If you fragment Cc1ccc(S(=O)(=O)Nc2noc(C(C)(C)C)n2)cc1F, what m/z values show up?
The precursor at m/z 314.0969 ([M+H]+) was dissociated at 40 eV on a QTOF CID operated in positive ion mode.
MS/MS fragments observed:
strong (>30%): 109.045 [C7H6F+]
medium (5-30%): 83.030 124.057 137.052 151.057 157.012 [C7H6FOS+] 166.078
weak (<5%): 129.018 [C6H6FS+] 141.090 173.007 [C7H6FO2S+]
Ion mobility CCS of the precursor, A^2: 170.3
